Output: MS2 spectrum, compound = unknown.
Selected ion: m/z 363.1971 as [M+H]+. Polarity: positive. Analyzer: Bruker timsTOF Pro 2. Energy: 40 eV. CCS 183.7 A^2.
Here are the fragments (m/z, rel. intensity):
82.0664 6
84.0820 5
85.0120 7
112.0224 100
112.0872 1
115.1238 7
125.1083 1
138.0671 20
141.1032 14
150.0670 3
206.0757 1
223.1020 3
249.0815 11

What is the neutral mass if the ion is [M+H]+? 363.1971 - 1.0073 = 362.1898 Da.
Mass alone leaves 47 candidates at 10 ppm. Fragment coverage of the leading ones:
C14H27FN6O2S -0.6 ppm, 100%
C15H31N4O2PS -2.0 ppm, 100%
C17H26N6OS +2.6 ppm, 100%
Fragment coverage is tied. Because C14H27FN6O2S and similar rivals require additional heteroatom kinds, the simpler C17H26N6OS is chosen (+2.6 ppm; RDBE 8).
Fragment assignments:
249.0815 C11H13N4OS+, loss of C6H14N2
141.1032 C7H13N2O+, loss of C10H14N4S
138.0671 C6H8N3O+, loss of C11H19N3S
115.1238 C6H15N2+, loss of C11H12N4OS
112.0224 C5H6NS+, loss of C12H21N5O
Bond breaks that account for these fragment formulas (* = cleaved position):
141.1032 *C(=O)N1CCC(CN(*)C)C1
138.0671 *C(=O)Nc1cn(C)nc1C
115.1238 *N(C)CC1CCN(*)C1
112.0224 *Cc1scnc1C
The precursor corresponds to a C17H26N6OS species with structure Cc1nn(C)cc1NC(=O)N1CCC(CN(C)Cc2scnc2C)C1.
